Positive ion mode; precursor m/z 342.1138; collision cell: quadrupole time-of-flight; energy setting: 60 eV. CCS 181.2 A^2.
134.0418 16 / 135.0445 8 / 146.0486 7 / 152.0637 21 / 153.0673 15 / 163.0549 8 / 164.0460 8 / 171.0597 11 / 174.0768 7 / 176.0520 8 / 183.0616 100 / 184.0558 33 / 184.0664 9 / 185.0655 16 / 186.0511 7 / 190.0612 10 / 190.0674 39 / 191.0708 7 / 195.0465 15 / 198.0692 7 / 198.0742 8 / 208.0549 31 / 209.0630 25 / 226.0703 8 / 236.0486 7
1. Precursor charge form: [M+H]+
2. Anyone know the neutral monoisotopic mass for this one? 341.1063
3. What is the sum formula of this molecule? C19H16FNO4
4. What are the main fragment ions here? 208.0549 C14H7FN+; 190.0612 C11H10O3+; 184.0558 C12H7FN+; 183.0616 C13H8F+; 164.0460 C9H8O3+
5. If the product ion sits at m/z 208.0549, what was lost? C5H10O4
6. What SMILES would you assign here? c1(OC(C)(C)C(=O)O)cc2c(cc1-c1cc(F)cc(C#N)c1)CCO2
